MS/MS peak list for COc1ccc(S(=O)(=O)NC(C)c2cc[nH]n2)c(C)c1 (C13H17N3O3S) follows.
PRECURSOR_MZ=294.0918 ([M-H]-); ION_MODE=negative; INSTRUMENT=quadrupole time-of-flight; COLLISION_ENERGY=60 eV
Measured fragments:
strong (>30%): 121.0528
medium (5-30%): 78.9724 185.0137 77.9650
weak (<5%): 93.0352
Collision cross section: 180.2
